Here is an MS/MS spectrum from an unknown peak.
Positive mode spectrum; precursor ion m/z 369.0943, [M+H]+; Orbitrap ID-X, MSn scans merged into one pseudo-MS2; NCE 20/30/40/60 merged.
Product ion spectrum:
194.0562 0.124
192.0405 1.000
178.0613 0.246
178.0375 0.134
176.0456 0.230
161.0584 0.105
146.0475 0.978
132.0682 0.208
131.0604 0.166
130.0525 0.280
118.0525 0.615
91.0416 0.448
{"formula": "C16H12N6O5", "smiles": "O=[N+]([O-])c1ccc2nc(COCc3nc4ccc([N+](=O)[O-])cc4[nH]3)[nH]c2c1"}
